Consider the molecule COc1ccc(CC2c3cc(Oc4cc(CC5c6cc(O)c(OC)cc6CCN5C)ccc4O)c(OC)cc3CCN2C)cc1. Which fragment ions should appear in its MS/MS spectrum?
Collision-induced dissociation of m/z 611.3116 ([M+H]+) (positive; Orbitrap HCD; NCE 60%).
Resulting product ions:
M/Z = 121.0645 135.0802 143.0489 162.0911 174.0914 175.0754 176.1069 177.0784 192.1018 251.1065 266.1295 283.1203
Int. = 25 6 10 4 4 3 9 28 100 5 5 4
assignment = [C8H9O+] [C9H11O+] [C10H7O+] [C10H12NO+] [C11H12NO+] [C11H11O2+] [C11H14NO+] [C10H11NO2+] [C11H14NO2+] [C17H15O2+] [C18H18O2+] [C17H17NO3+]
